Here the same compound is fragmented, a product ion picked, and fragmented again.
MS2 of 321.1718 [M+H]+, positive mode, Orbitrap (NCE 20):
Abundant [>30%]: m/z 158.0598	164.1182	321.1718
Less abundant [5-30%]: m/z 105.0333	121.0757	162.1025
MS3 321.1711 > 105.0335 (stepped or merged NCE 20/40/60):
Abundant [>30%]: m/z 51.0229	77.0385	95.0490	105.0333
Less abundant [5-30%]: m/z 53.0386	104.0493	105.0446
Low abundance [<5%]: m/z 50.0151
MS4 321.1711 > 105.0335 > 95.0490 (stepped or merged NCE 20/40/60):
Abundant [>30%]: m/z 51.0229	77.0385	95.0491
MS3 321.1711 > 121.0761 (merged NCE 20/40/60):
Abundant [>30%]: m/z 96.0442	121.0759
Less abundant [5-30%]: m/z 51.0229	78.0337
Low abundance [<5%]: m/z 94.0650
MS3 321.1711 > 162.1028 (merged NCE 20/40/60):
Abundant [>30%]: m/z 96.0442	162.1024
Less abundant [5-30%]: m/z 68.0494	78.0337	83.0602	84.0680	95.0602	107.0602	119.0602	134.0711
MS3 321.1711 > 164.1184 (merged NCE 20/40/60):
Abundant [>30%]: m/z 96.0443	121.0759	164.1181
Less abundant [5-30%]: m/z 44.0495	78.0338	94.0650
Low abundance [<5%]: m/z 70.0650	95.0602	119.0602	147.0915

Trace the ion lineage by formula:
C19H21N4O+ -(C12H12N2O)-> C7H9N2+
C19H21N4O+ -(C10H9NO)-> C9H12N3+
C19H21N4O+ -(C10H7NO)-> C9H14N3+
FORMULA: C19H20N4O
SMILES: c1ccc(-c2oncc2CN2CCN(c3ccccn3)CC2)cc1
NAME: 1-[(5-PHENYL-1,2-OXAZOL-4-YL)METHYL]-4-(PYRIDIN-2-YL)PIPERAZINE
